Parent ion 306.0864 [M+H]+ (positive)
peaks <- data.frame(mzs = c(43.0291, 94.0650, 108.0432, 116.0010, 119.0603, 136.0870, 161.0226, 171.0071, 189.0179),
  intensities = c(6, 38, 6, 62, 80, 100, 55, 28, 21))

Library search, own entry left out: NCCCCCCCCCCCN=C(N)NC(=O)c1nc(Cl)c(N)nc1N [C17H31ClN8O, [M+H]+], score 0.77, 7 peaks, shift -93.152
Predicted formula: C12H12ClN7O
Molecular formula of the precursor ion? C12H13ClN7O+
Major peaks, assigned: 136.0870 C7H10N3+; 119.0603 C7H7N2+; 94.0650 C6H8N+
So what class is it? Organoheterocyclic compounds > Diazines > Pyrazines
Can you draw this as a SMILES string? NC(=NC(=O)c1nc(Cl)c(N)nc1N)Nc1ccccc1
MS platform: Orbitrap ID-X
Energy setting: NCE 60
